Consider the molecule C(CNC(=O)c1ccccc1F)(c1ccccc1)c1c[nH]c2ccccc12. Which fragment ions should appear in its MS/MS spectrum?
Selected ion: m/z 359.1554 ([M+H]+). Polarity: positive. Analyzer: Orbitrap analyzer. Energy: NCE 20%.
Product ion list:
tall [above 30% of base peak]	220.112	242.098	123.024
